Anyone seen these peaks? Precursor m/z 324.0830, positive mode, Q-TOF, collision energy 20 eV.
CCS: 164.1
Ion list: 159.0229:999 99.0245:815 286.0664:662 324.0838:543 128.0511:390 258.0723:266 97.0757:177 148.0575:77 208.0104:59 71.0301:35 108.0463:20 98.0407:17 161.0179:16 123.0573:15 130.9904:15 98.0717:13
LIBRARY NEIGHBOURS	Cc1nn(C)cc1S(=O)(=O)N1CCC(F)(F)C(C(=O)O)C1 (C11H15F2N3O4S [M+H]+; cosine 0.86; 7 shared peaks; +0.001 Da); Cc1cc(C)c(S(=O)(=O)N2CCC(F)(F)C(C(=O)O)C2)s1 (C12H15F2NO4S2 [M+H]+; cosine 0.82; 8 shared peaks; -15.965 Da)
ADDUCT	[M+H]+
CANDIDATE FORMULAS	C11H13ClF3N5O (-1.1 ppm), C11H15F2N3O4S (+1.8 ppm), C22H10FNO (+3.3 ppm), C14H14FN3O3S (+5.4 ppm), C8H15Cl2N9O (-6.0 ppm); 75 CHNOPSFCl formulas within 10 ppm
FORMULA	C11H15F2N3O4S
PRECURSOR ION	C11H16F2N3O4S+
SMILES	CCn1cc(S(=O)(=O)N2CCC(F)(F)C(C(=O)O)C2)cn1
